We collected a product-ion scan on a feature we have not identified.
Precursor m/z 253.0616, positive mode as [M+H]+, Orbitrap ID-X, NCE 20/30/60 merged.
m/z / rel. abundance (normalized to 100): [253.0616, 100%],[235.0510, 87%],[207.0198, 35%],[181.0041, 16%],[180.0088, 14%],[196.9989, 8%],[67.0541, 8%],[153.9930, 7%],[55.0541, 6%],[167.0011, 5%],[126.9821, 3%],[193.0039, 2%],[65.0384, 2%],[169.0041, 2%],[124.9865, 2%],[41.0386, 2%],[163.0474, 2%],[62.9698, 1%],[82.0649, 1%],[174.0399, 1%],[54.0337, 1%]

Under [M+H]+, neutral M equals 253.0616 - 1.0073 = 252.0543 Da.
Entry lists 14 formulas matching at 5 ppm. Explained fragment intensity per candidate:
C9H11F3N2OS -0.4 ppm, 100%
C8H14Cl2N4O -0.6 ppm, 97%
C7H8N8OS +0.6 ppm, 97%
Fragment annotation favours C9H11F3N2OS, with a -0.4 ppm error and RDBE of 4.
Diagnostic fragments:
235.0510 C9H10F3N2S+, loss of water (H2O)
207.0198 C7H6F3N2S+, loss of C2H6O
181.0041 C5H4F3N2S+, loss of C4H8O
180.0088 C6H5F3NS+, loss of C3H7NO
67.0541 C5H7+, loss of C4H5F3N2OS
Structural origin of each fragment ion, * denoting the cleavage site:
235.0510 *C1CCCN(c2ncc(C(F)(F)F)s2)C1
ID: OC1CCCN(c2ncc(C(F)(F)F)s2)C1  FORMULA: C9H11F3N2OS
